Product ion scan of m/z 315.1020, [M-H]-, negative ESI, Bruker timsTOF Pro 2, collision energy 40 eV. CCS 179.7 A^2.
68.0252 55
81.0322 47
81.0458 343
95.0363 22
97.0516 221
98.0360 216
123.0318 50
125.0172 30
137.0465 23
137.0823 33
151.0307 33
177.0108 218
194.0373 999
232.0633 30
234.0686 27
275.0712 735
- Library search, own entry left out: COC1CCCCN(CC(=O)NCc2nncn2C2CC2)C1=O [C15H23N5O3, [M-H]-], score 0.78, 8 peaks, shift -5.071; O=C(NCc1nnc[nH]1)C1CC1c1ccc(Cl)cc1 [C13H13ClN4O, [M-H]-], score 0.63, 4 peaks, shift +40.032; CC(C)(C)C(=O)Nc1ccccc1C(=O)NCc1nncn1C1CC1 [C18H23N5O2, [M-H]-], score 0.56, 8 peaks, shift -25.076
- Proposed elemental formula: C16H17ClN4O
- Which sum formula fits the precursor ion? C16H16ClN4O-
- Substructures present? amide; benzene ring; aryl chloride
- What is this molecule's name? rac-(1R,2R)-2-(3-chlorophenyl)-N-[(4-cyclopropyl-4H-1,2,4-triazol-3-yl)methyl]cyclopropane-1-carboxamide
- SMILES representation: O=C(NCc1nncn1C1CC1)C1CC1c1cccc(Cl)c1
